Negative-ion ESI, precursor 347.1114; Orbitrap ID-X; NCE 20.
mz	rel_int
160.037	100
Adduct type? [M-H]-. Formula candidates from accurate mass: C12H18F2N6O2S (+1.9 ppm), C17H15F3N4O (-3.2 ppm), C16H23Cl2FN2O (+4.4 ppm); 44 CHNOPSFCl formulas within 5 ppm. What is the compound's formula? C17H15F3N4O. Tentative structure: Cc1nc2cc(NC(=O)Nc3cccc(C(F)(F)F)c3)ccc2n1C.
